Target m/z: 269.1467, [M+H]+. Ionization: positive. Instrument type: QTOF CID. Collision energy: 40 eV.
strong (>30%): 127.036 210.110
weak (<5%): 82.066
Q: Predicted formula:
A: C14H18F2N2O
Q: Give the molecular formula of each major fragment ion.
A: 210.110 C12H14F2N+; 127.036 C7H5F2+
Q: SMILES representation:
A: NC(=O)CC1CCCCN1Cc1c(F)cccc1F
